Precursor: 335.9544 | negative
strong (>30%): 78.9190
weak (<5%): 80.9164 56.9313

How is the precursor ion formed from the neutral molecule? [M-H]-
State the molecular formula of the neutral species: C10H12BrNO5S
Enter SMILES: CC1(C(=O)O)CCCN1S(=O)(=O)c1ccc(Br)o1
Which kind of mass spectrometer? Bruker timsTOF Pro 2
CE: 60 eV
Collision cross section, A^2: 225.7
